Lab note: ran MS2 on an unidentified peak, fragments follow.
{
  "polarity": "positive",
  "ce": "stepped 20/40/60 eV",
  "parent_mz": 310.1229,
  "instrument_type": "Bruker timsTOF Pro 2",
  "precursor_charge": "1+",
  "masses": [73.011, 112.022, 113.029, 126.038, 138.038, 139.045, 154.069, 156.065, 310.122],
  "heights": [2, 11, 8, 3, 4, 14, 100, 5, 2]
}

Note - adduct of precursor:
[M+H]+
What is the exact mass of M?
309.1147
Assign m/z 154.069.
C8H12NS+
Top-ranked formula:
C14H19N3O3S
Structure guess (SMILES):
CCOc1cc(C(=O)NC(C)(CC)c2nc(C)cs2)on1
